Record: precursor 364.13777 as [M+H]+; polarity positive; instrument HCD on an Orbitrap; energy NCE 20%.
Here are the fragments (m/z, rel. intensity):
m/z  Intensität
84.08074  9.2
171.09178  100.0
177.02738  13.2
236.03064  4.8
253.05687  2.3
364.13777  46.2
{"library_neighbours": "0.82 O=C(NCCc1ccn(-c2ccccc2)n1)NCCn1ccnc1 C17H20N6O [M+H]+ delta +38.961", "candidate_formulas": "C17H16F3N5O (-0.6 ppm), C12H22FN7OS2 (-1.7 ppm), C16H23F2NO4S (-3.0 ppm), C13H25Cl2F2N3O2 (+3.6 ppm); 42 CHNOPSFCl formulas within 5 ppm", "formula": "C17H16F3N5O", "fragments": "177.02738 C6H4F3N2O+; 171.09178 C11H11N2+", "smiles": "Cn1cc(C(=O)NCCc2ccn(-c3ccccc3)n2)c(C(F)(F)F)n1"}
